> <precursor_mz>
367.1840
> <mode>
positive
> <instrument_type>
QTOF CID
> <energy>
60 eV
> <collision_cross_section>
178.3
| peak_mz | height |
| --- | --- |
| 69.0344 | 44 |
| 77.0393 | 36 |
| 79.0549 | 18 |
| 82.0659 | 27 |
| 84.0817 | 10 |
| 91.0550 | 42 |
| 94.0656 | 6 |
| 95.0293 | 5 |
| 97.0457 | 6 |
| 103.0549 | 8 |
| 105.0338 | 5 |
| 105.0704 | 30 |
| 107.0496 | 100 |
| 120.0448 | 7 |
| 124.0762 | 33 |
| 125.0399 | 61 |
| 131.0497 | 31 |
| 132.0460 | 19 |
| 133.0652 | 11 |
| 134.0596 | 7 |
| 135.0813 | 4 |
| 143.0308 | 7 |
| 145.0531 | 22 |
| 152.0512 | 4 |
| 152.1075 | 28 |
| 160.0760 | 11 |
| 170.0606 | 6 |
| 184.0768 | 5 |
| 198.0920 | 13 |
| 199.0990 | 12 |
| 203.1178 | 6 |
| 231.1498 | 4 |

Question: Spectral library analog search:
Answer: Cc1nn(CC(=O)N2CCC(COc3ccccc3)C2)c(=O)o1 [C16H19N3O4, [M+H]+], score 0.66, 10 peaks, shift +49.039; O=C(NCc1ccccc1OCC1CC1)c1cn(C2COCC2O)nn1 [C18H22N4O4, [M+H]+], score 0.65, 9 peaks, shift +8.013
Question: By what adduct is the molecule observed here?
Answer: [M+H]+
Question: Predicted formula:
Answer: C19H24F2N2O3
Question: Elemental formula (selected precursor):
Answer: C19H25F2N2O3+
Question: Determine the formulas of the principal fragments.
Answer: 152.1075 C9H14NO+, 131.0497 C9H7O+, 125.0399 C7H6FO+, 124.0762 C7H10NO+, 107.0496 C7H7O+, 105.0704 C8H9+, 82.0659 C5H8N+, 69.0344 C4H5O+
Question: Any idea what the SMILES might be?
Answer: CCOc1ccccc1C(F)(F)C(=O)N1CCC(NC(=O)C2CC2)CC1
